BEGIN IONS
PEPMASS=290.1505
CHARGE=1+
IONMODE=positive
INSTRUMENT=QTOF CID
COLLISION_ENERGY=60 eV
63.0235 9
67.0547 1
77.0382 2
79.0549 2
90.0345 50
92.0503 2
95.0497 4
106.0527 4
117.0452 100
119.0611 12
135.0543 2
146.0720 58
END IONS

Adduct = [M+H]+
Neutral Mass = 289.1426
Precursor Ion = C15H20N3O3+
Formula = C15H19N3O3
Smiles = Cc1nc(NCC(C(=O)O)C2CCOCC2)ccc1C#N
